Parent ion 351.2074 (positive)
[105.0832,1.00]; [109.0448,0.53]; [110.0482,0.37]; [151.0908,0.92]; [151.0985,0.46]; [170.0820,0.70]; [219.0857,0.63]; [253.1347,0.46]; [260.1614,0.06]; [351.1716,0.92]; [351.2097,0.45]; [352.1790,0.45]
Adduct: [M+H]+
Candidate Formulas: C19H27FN2O3 (-1.3 ppm), C14H31ClN6S (-5.2 ppm), C12H30N8S2 (-9.6 ppm); 33 CHNOPSFCl formulas within 10 ppm
Formula: C19H27FN2O3
Smiles: CC(C)C(c1ccc(F)cc1)N(C)C(=O)CN1CCCCC(O)C1=O
Instrument: Bruker timsTOF Pro 2
Collision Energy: 20 eV
Ccs: 194.6
